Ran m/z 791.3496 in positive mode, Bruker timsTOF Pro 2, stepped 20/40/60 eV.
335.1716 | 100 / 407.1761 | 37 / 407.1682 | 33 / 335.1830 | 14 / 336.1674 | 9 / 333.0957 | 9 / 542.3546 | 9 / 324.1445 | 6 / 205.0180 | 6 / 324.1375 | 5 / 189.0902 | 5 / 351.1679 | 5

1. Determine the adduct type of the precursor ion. [2M+Na]+
2. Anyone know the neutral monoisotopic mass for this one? 384.1798
3. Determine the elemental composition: C20H24N4O4
4. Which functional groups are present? carboxylic acid, amide, benzene ring, piperidine
5. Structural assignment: c1cc(C2CCOCC2)ccc1C(=O)N1CCCC(n2cc(C(=O)O)nn2)C1
6. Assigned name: 1-{1-[4-(oxan-4-yl)benzoyl]piperidin-3-yl}-1H-1,2,3-triazole-4-carboxylic acid
